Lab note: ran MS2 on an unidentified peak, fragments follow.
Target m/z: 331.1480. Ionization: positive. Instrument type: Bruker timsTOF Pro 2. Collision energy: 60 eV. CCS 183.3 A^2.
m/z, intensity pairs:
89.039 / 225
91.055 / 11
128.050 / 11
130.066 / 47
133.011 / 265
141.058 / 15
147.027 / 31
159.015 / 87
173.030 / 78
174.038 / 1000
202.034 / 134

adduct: [M+H]+
formula: C18H22N2O2S
smiles: Cc1nc(-c2ccc(C(=O)N3CCCCCC3CO)cc2)cs1
name: {1-[4-(2-methyl-1,3-thiazol-4-yl)benzoyl]azepan-2-yl}methanol
